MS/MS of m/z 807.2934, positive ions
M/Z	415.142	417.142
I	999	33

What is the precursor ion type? [2M+Na]+
Neutral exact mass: 392.1518
Which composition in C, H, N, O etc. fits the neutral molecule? C18H24N4O4S
Which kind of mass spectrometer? Bruker timsTOF Pro 2
Which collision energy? 40 eV
Collision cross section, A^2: 263.8
